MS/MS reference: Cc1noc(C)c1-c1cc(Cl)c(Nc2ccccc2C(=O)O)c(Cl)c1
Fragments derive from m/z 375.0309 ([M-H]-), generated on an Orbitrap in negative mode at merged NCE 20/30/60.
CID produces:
44.9978[5]
201.0451[5]
226.0420[14]
254.0368[14]
262.0182[4]
262.0498[8]
298.0263[28]
303.0765[5]
324.0293[5]
334.0028[10]
339.0526[65]
375.0295[100]
